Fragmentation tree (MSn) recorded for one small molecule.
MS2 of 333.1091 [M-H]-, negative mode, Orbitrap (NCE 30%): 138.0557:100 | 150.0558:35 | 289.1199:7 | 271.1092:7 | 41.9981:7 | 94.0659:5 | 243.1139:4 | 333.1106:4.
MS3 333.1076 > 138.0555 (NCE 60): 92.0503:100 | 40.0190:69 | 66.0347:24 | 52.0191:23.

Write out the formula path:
C16H17N2O6- -(C9H9NO4)-> C7H8NO2-
Question: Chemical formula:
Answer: C16H18N2O6
Question: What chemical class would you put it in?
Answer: Organic acids and derivatives > Carboxylic acids and derivatives > Amino acids, peptides, and analogues
Question: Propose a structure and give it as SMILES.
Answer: COc1cccc(C(=O)NC2CC(N)(C(=O)O)C3C(C(=O)O)C23)c1
Question: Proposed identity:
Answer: (1S,2S,4S,5R,6S)-2-amino-4-((3-methoxybenzene-1-carbonyl)amino)bicyclo(3.1.0)hexane-2,6-dicarboxylic acid
